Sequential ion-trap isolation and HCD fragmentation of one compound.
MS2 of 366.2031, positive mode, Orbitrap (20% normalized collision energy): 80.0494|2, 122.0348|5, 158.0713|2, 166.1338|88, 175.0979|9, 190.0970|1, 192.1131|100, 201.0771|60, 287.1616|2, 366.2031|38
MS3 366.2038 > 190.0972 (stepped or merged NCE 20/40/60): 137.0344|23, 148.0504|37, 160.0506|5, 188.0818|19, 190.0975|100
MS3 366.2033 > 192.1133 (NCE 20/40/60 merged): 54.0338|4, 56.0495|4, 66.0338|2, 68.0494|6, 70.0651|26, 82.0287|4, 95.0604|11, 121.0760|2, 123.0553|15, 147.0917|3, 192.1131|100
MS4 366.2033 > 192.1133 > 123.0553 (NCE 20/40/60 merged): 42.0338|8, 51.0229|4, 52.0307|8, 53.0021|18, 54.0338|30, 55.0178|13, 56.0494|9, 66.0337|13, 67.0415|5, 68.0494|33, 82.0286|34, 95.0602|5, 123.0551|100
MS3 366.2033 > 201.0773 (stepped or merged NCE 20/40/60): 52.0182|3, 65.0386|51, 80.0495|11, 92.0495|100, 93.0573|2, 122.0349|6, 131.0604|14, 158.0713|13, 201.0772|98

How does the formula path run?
C19H24N7O+ -(C9H12N4)-> C10H12N3O+
C19H24N7O+ -(C9H10N4)-> C10H14N3O+ -(C4H7N)-> C6H7N2O+
C19H24N7O+ -(C9H15N3)-> C10H9N4O+
Adduct: [M+H]+
Formula: C19H23N7O
Smiles: c1cc(NC(=O)N2CCCC(c3ccnn3C)C2)nn1Cc1ccncc1
